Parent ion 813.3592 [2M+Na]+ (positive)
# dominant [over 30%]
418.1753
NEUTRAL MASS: 395.1845
FORMULA: C22H25N3O4
PRECURSOR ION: C44H50N6NaO8+
INSTRUMENT: Bruker timsTOF Pro 2
COLLISION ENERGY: stepped 20/40/60 eV
CCS: 268.9
